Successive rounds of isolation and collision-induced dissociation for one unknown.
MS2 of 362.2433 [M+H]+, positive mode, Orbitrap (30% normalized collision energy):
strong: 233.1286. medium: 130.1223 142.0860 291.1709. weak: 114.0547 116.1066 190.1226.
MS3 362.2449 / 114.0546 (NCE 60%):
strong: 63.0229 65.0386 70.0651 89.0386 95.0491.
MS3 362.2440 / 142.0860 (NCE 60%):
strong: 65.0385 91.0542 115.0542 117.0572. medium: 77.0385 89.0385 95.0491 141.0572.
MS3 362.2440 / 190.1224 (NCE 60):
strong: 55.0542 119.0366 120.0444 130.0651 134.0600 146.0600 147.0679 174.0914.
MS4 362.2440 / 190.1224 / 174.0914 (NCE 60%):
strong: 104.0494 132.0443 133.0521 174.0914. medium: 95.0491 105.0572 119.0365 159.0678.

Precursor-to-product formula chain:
C20H32N3O3+, minus C15H24N2O gives C5H8NO2+
C20H32N3O3+, minus C13H20N2O gives C7H12NO2+
C20H32N3O3+, minus C8H16N2O2 gives C12H16NO+, minus CH4 gives C11H12NO+
{"formula": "C20H31N3O3", "smiles": "COc1ccccc1N1CCC(NC(=O)N2CCCC2CC(C)O)CC1"}
